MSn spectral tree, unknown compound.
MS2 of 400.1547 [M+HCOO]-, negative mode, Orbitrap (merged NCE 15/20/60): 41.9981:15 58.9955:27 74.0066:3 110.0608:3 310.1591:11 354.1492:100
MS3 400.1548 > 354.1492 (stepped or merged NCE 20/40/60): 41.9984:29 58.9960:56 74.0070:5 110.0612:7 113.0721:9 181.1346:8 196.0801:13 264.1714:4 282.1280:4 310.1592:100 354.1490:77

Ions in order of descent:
C17H26N3O6S- -(CH2O2)-> C16H24N3O4S-
Empirical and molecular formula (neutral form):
C16H25N3O4S
Proposed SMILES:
O=C(NC1CSC(C(=O)O)C1)C1CCN(C(=O)N2CCCC2)CC1
Record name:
rac-(2R,4R)-4-[1-(pyrrolidine-1-carbonyl)piperidine-4-amido]thiolane-2-carboxylic acid
